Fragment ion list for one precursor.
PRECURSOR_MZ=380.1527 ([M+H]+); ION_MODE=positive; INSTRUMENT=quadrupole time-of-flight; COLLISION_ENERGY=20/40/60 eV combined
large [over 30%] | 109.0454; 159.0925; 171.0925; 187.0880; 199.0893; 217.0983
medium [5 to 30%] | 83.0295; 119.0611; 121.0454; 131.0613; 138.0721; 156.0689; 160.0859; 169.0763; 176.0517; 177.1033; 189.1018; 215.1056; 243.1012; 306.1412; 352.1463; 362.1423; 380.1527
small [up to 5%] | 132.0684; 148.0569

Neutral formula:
C20H18FN5O2
Putative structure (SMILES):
O=C(Nc1ccccc1N1CCCC1=O)c1cn(Cc2cccc(F)c2)nn1
